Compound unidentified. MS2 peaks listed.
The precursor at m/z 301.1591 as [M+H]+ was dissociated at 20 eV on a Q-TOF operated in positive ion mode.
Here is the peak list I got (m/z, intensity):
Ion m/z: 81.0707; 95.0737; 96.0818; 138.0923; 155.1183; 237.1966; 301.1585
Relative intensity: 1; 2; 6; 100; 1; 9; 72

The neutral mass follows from [M+H]+ as 301.1591 - 1.0073 = 300.1518 Da.
29 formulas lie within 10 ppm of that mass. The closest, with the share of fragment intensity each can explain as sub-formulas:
C9H19F3N6O2 -1.1 ppm, 93%
C12H18F2N6O +2.7 ppm, 93%
C14H24N2O3S +3.5 ppm, 100%
C12H21FN6S -4.7 ppm, 93%
C11H20N6O4 -9.3 ppm, 93%
The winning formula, C14H24N2O3S, shows a +3.5 ppm deviation and RDBE 4.
Given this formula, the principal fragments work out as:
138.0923 C8H12NO+, loss of C6H13NO2S
96.0818 C6H10N+, loss of C8H15NO3S
Product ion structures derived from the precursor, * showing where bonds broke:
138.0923 *C(C)Cc1c(C)noc1C
This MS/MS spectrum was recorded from Cc1noc(C)c1CC(C)NS(=O)(=O)C1(C(C)C)CC1, which has the formula C14H24N2O3S.
